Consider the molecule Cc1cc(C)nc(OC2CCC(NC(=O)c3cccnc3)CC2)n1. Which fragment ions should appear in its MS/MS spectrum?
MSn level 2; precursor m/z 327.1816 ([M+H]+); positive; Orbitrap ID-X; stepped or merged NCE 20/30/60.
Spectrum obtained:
203.1179 100
81.0696 34
123.0551 27
125.0707 24
106.0286 19
79.0540 7
78.0336 4
82.0649 4
